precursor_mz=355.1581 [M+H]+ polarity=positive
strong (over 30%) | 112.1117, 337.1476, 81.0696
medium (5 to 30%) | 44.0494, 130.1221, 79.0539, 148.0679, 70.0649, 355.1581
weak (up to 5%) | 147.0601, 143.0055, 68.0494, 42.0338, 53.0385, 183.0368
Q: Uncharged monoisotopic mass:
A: 354.1510
Q: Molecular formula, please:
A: C18H24ClFN2O2
Q: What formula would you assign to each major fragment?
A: 337.1476 C18H23ClFN2O+, 130.1221 C7H16NO+, 112.1117 C7H14N+, 81.0696 C6H9+, 44.0494 C2H6N+
Q: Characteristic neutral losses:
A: H2O (water) to 337.1476
Q: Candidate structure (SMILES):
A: CN(CC1(O)CCCC1)C(=O)NC1CC(c2ccc(F)c(Cl)c2)C1
Q: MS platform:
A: Orbitrap ID-X, MSn scans merged into one pseudo-MS2
Q: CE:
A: stepped or merged NCE 15/20/40/60
